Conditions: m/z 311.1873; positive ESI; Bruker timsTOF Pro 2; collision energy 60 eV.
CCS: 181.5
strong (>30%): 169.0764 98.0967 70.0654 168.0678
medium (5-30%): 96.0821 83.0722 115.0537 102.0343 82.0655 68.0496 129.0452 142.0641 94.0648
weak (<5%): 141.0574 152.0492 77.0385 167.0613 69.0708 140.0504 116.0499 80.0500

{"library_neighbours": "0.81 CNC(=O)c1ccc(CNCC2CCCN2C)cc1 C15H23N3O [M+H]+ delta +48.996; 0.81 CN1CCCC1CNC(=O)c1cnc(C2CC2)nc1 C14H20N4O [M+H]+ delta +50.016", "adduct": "[M+H]+", "neutral_mass": "310.1794", "candidate_formulas": "C18H22N4O (+2.1 ppm), C16H27N2O2P (-3.2 ppm), C10H26N6O3S (+4.2 ppm), C17H26O5 (+6.4 ppm), C11H19FN10 (+7.1 ppm); 24 CHNOPSFCl formulas within 10 ppm", "formula": "C18H22N4O", "groups": "amide; tertiary amine; benzene ring; piperidine", "smiles": "CN1CCC(NC(=O)c2nc3ccccc3nc2C2CC2)CC1"}
